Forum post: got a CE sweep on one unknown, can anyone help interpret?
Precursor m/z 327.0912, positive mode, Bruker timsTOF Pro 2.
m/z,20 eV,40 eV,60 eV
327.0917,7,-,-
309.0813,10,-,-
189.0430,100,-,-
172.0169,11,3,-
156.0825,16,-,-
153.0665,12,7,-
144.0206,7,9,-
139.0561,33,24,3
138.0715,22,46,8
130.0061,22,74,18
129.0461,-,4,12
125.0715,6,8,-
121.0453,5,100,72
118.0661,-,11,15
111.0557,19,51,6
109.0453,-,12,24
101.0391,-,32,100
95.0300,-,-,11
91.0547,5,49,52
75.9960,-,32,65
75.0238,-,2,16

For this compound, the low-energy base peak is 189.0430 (C7H10ClN2O2+) and the high-energy base peak is 101.0391 (C8H5+).
ADDUCT: [M+H]+
FRAGMENTS: 309.0813 C15H15ClFN2O2+; 189.0430 C7H10ClN2O2+; 156.0825 C8H11FNO+; 139.0561 C8H8FO+; 138.0715 C8H9FN+; 121.0453 C8H6F+; 109.0453 C7H6F+; 101.0391 C8H5+
FORMULA: C15H16ClFN2O3
SMILES: o1nc(C)c(CCC(=O)NC(CO)c2cccc(F)c2)c1Cl
NAME: 3-(5-chloro-3-methyl-1,2-oxazol-4-yl)-N-[1-(3-fluorophenyl)-2-hydroxyethyl]propanamide
